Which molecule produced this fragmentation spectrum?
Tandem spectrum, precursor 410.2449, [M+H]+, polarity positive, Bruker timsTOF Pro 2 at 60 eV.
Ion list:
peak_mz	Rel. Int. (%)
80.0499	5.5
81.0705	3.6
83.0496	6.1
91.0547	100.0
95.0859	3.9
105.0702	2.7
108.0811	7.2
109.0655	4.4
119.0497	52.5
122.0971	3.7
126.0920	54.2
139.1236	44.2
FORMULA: C24H31N3O3
SMILES: O=C(C1COc2ccccc21)N1CCCC(Cc2nc(C3CCCCCC3)no2)C1
